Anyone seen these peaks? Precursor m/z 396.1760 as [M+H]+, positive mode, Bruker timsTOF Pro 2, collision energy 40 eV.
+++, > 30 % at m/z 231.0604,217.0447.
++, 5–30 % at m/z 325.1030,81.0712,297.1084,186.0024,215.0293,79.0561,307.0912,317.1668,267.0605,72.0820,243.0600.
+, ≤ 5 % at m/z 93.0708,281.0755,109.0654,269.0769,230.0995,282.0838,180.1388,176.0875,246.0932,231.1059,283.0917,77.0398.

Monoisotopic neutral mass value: 395.1679
Provide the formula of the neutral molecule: C19H26FN3O3S
Which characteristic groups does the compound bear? amide, aniline nitrogen, sulfonamide, benzene ring, piperidine, aryl fluoride
What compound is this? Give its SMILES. CNS(=O)(=O)c1ccc(N2CCC3(CC2)CC3C(=O)N(C)C2CC2)c(F)c1
Give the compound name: N-cyclopropyl-6-[2-fluoro-4-(methylsulfamoyl)phenyl]-N-methyl-6-azaspiro[2.5]octane-1-carboxamide
